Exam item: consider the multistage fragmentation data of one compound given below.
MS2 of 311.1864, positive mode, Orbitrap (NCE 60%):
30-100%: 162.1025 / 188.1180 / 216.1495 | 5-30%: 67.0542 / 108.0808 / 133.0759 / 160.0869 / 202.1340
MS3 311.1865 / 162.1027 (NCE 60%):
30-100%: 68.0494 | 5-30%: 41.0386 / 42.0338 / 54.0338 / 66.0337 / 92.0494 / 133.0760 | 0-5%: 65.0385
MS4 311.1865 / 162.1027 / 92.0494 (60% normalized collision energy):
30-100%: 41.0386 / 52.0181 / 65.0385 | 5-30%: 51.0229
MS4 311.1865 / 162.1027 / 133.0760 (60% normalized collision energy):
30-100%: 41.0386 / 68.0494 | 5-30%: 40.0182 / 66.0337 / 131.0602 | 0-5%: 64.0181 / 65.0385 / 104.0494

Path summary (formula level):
C18H23N4O+, minus C9H11NO gives C9H12N3+, minus C3H6N2 gives C6H6N+
C18H23N4O+, minus C9H11NO gives C9H12N3+, minus CH3N gives C8H9N2+
Question: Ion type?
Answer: [M+H]+
Question: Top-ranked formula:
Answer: C18H22N4O
Question: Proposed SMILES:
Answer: Cc1cc(N2CCC(COc3ccccn3)C2)nc(C2CC2)n1
